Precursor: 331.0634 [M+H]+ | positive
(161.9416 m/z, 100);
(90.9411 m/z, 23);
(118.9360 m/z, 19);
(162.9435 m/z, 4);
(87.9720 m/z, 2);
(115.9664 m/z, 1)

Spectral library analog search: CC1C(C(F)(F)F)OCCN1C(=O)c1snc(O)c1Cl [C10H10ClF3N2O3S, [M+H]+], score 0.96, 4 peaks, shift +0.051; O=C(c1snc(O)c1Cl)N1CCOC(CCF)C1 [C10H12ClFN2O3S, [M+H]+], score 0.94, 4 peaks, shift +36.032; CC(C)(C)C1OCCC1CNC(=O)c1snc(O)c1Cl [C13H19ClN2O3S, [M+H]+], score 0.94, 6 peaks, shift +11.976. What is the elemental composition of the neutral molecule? C12H15ClN4O3S. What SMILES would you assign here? O=C(NC1CC1)NC1CCN(C(=O)c2snc(O)c2Cl)C1. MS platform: Bruker timsTOF Pro 2. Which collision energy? 60 eV. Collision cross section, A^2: 171.9.
